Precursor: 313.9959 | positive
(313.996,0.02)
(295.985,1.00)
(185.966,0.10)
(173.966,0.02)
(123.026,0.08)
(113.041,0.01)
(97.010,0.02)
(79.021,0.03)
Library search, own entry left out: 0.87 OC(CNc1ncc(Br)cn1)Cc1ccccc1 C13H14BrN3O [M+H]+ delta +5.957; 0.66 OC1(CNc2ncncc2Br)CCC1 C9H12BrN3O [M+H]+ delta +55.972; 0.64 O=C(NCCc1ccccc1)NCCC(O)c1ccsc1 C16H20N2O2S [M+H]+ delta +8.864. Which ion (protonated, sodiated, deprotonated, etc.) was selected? [M+H]+. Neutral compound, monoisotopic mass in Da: 312.9884. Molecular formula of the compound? C11H12BrN3OS. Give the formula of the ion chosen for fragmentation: C11H13BrN3OS+. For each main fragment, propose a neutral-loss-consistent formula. 295.985 C11H11BrN3S+, 185.966 C5H5BrN3+, 123.026 C7H7S+. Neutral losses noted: H2O (water) to 295.985. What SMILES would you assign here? OC(CNc1ncc(Br)cn1)c1sccc1C. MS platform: Orbitrap ID-X. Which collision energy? 20% (normalized).
